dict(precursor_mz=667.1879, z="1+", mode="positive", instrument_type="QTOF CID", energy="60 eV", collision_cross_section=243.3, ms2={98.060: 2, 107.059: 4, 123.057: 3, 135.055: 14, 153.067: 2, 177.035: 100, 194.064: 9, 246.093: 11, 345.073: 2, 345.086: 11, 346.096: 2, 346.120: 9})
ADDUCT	[2M+Na]+
FORMULA	C15H18N2O4S
GROUPS	carboxylic acid, nitrile, sulfonamide, benzene ring, pyrrolidine
SMILES	Cc1ccc(C#N)cc1S(=O)(=O)N1CCCC1CCC(=O)O
